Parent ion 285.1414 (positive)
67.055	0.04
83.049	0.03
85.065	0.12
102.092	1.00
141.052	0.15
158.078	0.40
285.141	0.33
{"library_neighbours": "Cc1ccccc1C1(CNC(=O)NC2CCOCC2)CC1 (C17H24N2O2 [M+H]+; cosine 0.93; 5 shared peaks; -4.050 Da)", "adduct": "[M+H]+", "formula": "C14H18F2N2O2", "groups": "urea, benzene ring, aryl fluoride", "smiles": "O=C(NCCc1cc(F)ccc1F)NCC1CCOC1", "instrument": "Bruker timsTOF Pro 2", "collision_energy": "20 eV", "ccs": "161.1"}
